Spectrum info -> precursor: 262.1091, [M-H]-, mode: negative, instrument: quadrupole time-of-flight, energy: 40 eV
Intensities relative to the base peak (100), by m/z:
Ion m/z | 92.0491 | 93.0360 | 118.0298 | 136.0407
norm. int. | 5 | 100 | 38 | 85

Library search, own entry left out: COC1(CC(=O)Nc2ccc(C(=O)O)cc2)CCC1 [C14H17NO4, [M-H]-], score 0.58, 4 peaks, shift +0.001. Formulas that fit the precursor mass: C11H18FNO5 (-2.0 ppm), C14H17NO4 (+2.4 ppm), C5H16F3N7S (+9.0 ppm), C14H18ClN3 (-9.7 ppm); 15 CHNOPSFCl formulas within 10 ppm. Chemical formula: C14H17NO4. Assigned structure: O=C(O)CCNC(=O)c1ccccc1OCC1CC1.
